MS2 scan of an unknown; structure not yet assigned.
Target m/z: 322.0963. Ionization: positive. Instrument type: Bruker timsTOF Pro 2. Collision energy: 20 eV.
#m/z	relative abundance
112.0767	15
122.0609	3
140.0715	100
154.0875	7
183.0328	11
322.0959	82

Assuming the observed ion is [M+H]+, M is 322.0963 - 1.0073 = 321.0890 Da.
formula_candidates=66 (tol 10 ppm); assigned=C15H16ClN3O3; error=+3.1 ppm; rdbe=9
Fragments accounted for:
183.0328 C8H8ClN2O+, loss of C7H9NO2
112.0767 C6H10NO+, loss of C9H7ClN2O2
These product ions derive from COc1c(Cl)cccc1-c1noc(CCC2CCC(=O)N2)n1, molecular formula C15H16ClN3O3.
